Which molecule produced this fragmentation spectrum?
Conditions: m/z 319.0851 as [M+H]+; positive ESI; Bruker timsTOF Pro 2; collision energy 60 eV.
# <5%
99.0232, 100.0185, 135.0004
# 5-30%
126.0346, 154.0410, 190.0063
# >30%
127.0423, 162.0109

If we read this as [M+H]+, the neutral should be 319.0851 - 1.0073 = 318.0778 Da.
Of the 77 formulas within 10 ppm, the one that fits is C16H15ClN2O3 (+2.2 ppm, RDBE 10).
Fragment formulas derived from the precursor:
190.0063 C10H5ClNO+, loss of C6H11NO2
162.0109 C9H5ClN+, loss of C7H11NO3
127.0423 C9H5N+, loss of C7H11ClNO3
126.0346 C9H4N+, loss of C7H12ClNO3
The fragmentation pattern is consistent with O=C(O)C1CCCN(C(=O)c2cc(Cl)cc3cccnc23)C1, formula C16H15ClN2O3.
